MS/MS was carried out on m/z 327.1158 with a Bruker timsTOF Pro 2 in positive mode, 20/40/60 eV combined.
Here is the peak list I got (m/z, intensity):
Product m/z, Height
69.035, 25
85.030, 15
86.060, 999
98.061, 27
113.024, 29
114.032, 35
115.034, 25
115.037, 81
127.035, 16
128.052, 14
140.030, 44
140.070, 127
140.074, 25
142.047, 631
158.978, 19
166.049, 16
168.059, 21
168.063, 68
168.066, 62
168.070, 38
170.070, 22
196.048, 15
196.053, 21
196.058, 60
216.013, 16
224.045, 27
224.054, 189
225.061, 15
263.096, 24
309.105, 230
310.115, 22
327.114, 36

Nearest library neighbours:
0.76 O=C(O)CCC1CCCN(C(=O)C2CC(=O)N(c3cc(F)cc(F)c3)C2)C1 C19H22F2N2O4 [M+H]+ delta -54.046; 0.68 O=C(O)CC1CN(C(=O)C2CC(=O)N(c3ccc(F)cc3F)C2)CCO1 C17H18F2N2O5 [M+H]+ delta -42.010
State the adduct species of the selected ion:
[M+H]+
Molecular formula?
C15H16F2N2O4
Assign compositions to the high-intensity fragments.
309.105 C15H15F2N2O3+, 142.047 C7H6F2N+, 86.060 C4H8NO+
Connectivity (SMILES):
O=C(O)CCCNC(=O)C1CC(=O)N(c2cc(F)cc(F)c2)C1
